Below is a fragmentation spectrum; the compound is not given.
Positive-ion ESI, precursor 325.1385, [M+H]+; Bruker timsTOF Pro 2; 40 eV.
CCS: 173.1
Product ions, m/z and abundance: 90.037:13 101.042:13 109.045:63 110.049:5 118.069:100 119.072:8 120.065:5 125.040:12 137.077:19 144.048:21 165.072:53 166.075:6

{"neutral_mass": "324.1308", "fragments": "165.072 C10H10FO+, 137.077 C9H10F+, 118.069 C5H12NS+, 109.045 C7H6F+, 101.042 C5H9S+", "formula": "C16H21FN2O2S", "groups": "urea, thioether, benzene ring, aryl fluoride", "smiles": "O=C(NC1CCCOc2ccc(F)cc21)N1CCCSCC1"}
